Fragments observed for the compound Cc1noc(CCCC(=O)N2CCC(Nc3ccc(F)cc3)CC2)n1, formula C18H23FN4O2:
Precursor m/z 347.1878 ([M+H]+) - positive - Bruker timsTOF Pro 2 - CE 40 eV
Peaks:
mass_to_charge <- c(69.0345, 82.0662, 83.0248, 84.0817, 96.0447, 97.0286, 97.0765, 125.0714, 153.0663)
intensity <- c(2, 2, 4, 14, 4, 2, 5, 25, 100)
